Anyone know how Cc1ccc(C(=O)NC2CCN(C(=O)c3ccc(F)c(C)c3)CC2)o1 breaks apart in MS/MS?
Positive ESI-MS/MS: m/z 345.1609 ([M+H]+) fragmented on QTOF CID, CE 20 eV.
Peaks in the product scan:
ProductMz;Abund;assignment
84.0807;0.08;C5H10N+
109.0287;0.03;C6H5O2+
126.0375;0.03;
137.0402;1.00;C8H6FO+
191.1186;0.20;
220.1139;0.16;C13H15FNO+
263.1194;0.08;C14H16FN2O2+
345.1614;0.53;C19H22FN2O3+
